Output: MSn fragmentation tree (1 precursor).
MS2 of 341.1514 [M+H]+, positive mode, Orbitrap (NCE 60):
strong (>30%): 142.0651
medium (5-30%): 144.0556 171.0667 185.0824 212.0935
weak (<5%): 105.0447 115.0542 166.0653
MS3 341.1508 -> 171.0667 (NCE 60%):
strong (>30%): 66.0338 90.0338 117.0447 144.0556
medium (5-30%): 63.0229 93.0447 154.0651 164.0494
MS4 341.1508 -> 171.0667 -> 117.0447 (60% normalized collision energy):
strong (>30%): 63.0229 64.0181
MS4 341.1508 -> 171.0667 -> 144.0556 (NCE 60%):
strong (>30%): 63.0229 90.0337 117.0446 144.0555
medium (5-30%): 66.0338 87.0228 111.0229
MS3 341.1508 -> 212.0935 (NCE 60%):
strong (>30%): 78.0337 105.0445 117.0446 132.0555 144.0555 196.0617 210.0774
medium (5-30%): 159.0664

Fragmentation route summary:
C20H17N6+ -(C9H7N)-> C11H10N5+
{"formula": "C20H16N6", "class": "Quinolines and derivatives", "smiles": "c1cc(Cc2cnc3ccc(-c4cnn(C)c4)nn23)cc2cccnc12", "name": "NVP-BVU972"}
